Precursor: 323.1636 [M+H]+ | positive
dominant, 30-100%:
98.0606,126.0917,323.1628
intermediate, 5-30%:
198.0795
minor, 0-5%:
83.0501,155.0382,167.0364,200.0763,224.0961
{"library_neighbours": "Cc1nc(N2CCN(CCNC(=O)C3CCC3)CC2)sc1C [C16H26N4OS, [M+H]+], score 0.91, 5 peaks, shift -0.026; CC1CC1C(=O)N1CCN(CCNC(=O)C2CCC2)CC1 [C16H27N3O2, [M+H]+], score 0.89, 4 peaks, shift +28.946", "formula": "C16H23ClN4O", "rdbe": "7", "smiles": "O=C(NCCN1CCN(c2ccncc2Cl)CC1)C1CCC1", "instrument": "Bruker timsTOF Pro 2", "collision_energy": "stepped 20/40/60 eV", "ccs": "182.4"}
